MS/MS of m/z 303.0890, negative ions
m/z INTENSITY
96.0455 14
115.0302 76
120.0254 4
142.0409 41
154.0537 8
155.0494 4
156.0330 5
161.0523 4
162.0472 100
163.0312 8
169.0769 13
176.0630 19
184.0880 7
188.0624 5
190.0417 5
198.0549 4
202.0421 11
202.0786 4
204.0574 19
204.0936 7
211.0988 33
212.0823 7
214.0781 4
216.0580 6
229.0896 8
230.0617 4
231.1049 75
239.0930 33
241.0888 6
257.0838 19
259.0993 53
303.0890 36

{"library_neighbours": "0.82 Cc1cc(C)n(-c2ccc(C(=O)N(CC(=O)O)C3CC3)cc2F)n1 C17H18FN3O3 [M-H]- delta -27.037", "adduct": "[M-H]-", "formula": "C14H13FN4O3", "fragments": "259.0993 C13H12FN4O-; 231.1049 C12H12FN4-; 162.0472 C8H5FN3-", "neutral_losses": "CO2 (carbon dioxide) to 259.0993", "groups": "carboxylic acid; amide; benzene ring; aryl fluoride", "smiles": "c1cc(-n2cncn2)c(F)cc1C(=O)N(CC(=O)O)C1CC1", "instrument": "Bruker timsTOF Pro 2", "collision_energy": "20/40/60 eV combined", "ccs": "171.7"}
